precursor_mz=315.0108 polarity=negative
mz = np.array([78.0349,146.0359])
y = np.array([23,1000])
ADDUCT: [M-H]-
FORMULA: C14H9ClN4OS
PRECURSOR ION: C14H8ClN4OS-
GROUPS: amide; benzene ring; pyridine; aryl chloride
SMILES: O=C(Nc1nc(-c2cccc(Cl)c2)ns1)c1ccncc1
INSTRUMENT: Bruker timsTOF Pro 2
COLLISION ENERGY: 40 eV
CCS: 170.7
